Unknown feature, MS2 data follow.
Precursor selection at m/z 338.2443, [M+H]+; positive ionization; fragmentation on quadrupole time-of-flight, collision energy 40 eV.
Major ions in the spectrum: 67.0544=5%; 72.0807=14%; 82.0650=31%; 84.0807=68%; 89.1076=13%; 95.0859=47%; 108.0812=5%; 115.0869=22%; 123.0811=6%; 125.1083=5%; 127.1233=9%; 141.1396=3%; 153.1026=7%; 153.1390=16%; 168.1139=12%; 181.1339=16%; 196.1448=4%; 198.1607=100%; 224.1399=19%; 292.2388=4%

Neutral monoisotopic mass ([M+H]+): 338.2443 - 1.0073 = 337.2370 Da
16 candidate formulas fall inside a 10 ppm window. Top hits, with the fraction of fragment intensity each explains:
C11H31N9OS -0.6 ppm, 86%
C18H31N3O3 +1.4 ppm, 99%
C16H30F3N3O +8.7 ppm, 86%
C14H27N9O +9.4 ppm, 93%
For C18H31N3O3, m/z 292.2388 corresponds to C17H30N3O+; C14H27N9O offers no such fragment.
Final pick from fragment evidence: C18H31N3O3, at +1.4 ppm, RDBE 5.
Diagnostic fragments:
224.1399 C11H18N3O2+, loss of C7H14O
198.1607 C10H20N3O+, loss of C8H12O2
181.1339 C10H17N2O+, loss of C8H15NO2
153.1390 C9H17N2+, loss of C9H15NO3
115.0869 C5H11N2O+, loss of C13H21NO2
95.0859 C7H11+, loss of C11H21N3O3
84.0807 C5H10N+, loss of C13H22N2O3; tetrahydropyridinium (piperidine type)
82.0650 C5H8N+, loss of C13H24N2O3
72.0807 C4H10N+, loss of C14H22N2O3
Candidate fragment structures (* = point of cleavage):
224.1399 *C(=O)N1CCC(N2CCN(C)CC2=O)CC1
198.1607 *N1CCC(N2CCN(C)CC2=O)CC1
181.1339 *CCC(CC*)N1CCN(C)CC1=O
115.0869 *N1CCN(C)CC1=O
Hence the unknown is CN1CCN(C2CCN(C(=O)C(O)C3CCCCC3)CC2)C(=O)C1, corresponding to C18H31N3O3.
